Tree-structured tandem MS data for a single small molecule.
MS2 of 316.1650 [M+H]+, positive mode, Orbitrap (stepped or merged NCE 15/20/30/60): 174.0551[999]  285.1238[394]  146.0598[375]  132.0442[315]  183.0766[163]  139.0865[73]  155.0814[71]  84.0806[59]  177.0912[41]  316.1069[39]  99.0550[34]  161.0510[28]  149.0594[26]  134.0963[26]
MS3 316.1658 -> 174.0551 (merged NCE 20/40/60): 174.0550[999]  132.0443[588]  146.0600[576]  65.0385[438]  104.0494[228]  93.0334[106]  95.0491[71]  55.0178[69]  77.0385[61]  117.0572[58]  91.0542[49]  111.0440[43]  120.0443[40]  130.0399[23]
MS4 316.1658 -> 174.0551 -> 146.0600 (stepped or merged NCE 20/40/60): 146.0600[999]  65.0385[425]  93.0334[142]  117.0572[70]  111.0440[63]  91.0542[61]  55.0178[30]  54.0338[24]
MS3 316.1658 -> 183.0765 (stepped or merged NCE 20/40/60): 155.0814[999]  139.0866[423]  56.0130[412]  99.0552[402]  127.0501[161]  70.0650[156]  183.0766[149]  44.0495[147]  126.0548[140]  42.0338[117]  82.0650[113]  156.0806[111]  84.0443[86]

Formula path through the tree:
C17H22N3O3+ -(C7H14N2O)-> C10H8NO2+ -(CO)-> C9H8NO+
Formula: C17H21N3O3
Smiles: CNC(=O)C1CCCCN1C(=O)CCc1nc2ccccc2o1
